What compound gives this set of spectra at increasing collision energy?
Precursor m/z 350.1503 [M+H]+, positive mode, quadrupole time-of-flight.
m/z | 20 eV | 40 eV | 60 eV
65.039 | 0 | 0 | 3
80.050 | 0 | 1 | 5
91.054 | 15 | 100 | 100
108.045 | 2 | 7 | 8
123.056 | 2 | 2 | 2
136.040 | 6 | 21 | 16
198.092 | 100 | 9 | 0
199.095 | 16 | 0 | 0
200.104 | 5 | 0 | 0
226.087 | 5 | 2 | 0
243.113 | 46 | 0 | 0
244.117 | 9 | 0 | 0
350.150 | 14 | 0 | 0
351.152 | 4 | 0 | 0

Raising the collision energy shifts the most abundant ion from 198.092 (C13H12NO+) to 91.054 (C7H7+).
Fragments: 243.113 C14H15N2O2+; 198.092 C13H12NO+; 136.040 C7H6NO2+; 91.054 C7H7+
Formula: C20H19N3O3
Name: N-{[2-(benzyloxy)pyridin-3-yl]methyl}-6-methyl-2-oxo-1,2-dihydropyridine-3-carboxamide
Smiles: Cc1ccc(C(=O)NCc2cccnc2OCc2ccccc2)c(=O)[nH]1
